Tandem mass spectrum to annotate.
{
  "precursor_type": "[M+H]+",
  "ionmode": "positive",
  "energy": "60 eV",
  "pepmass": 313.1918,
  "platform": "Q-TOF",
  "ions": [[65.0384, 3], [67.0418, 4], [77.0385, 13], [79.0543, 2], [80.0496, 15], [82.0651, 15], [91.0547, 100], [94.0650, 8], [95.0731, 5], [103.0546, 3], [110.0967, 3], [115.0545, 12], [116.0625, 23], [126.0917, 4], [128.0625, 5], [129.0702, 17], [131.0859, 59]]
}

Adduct [M+H]+ -> M = 313.1918 - 1.0073 = 312.1845 Da
formula_candidates=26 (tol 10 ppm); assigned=C19H24N2O2; error=+2.4 ppm; rdbe=9
Fragment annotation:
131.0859 C10H11+, loss of C9H14N2O2
129.0702 C10H9+, loss of C9H16N2O2
116.0625 C9H8+, loss of C10H17N2O2
115.0545 C9H7+, loss of C10H18N2O2
94.0650 C6H8N+, loss of C13H17NO2
91.0547 C7H7+, loss of C12H18N2O2; benzyl/tropylium
82.0651 C5H8N+, loss of C14H17NO2
80.0496 C5H6N+, loss of C14H19NO2
77.0385 C6H5+, loss of C13H20N2O2; phenyl
Confirmed: CCc1noc(CC)c1CNC(=O)C1CCc2ccccc2C1 (C19H24N2O2).
